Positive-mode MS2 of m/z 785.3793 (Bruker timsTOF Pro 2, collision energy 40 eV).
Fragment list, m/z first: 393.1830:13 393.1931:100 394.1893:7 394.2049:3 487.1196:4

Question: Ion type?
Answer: [2M+H]+
Question: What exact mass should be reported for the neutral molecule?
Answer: 392.1848
Question: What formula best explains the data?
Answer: C22H24N4O3
Question: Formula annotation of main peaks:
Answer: 393.1931 C22H25N4O3+
